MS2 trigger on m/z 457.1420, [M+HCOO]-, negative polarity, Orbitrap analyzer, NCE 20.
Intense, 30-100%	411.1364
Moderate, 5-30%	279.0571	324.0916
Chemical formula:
C22H21FN2O5
Assign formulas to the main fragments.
411.1364 C22H20FN2O5-; 324.0916 C18H13FN2O3-; 279.0571 C16H8FN2O2-
RDB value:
13
Molecular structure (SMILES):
CCOC(=O)COc1cc(-c2ccc(F)cc2)nc2ccc(NC(=O)COC)cc12
Name:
ETHYL 2-{[2-(4-FLUOROPHENYL)-6-(2-METHOXYACETAMIDO)QUINOLIN-4-YL]OXY}ACETATE
